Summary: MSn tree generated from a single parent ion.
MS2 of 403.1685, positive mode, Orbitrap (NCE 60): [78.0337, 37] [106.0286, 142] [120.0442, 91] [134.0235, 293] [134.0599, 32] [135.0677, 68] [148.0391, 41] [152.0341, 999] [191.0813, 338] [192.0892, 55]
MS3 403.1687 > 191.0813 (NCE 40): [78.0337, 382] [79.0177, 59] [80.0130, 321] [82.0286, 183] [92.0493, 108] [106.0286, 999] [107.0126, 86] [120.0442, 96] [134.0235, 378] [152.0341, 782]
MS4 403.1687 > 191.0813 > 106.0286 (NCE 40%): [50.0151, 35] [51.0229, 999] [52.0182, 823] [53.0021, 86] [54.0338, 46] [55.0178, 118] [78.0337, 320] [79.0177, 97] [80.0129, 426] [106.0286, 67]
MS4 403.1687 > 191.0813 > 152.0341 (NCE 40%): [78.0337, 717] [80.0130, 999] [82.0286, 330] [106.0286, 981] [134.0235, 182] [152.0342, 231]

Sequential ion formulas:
C21H27N2O4S+ -(C11H16O2S)-> C10H11N2O2+ -(C4H7NO)-> C6H4NO+
Precursor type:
[M+H]+
What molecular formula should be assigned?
C21H26N2O4S
Putative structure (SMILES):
Cc1c(C)c(C)c(S(=O)(=O)Nc2ccc3c(c2)C(=O)N(C)CCO3)c(C)c1C
